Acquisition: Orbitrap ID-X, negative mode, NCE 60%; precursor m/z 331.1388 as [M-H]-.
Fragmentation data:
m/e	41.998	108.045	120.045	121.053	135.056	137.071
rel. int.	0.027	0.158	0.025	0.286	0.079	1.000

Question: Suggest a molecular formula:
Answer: C14H19F3N4O2
Question: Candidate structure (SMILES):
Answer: N(C(=O)NCc1cc(C)c[nH]c1=O)C1CCN(CC(F)(F)F)C1
